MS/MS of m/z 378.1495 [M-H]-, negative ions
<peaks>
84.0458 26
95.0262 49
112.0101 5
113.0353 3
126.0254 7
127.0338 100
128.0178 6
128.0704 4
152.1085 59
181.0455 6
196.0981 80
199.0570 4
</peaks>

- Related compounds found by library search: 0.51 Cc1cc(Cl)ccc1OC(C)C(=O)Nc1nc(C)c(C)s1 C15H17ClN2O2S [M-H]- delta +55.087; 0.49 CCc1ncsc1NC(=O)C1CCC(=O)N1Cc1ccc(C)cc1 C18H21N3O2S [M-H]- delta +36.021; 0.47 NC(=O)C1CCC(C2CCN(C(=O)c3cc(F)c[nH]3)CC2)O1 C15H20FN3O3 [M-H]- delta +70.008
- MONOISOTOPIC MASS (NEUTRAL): 379.1566
- Formula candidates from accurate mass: C18H25N3O4S (+0.5 ppm), C13H23ClF5N5 (+1.5 ppm), C16H28ClFN3O2P (-6.3 ppm); 86 CHNOPSFCl formulas within 10 ppm
- Chemical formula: C18H25N3O4S
- Which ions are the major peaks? 196.0981 C10H14NO3-, 181.0455 C8H9N2OS-, 152.1085 C9H14NO-, 128.0704 C6H10NO2-, 127.0338 C5H7N2S-, 126.0254 C5H6N2S-, 112.0101 C4H4N2S-, 84.0458 C4H6NO-
- In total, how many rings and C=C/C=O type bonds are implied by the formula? 8
- Annotated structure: Cc1nc(NC(=O)C(C)OC(=O)C2CCN(C(=O)C3CC3)CC2)sc1C
- Instrument: Bruker timsTOF Pro 2
- CE: 60 eV
- CCS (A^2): 193.3
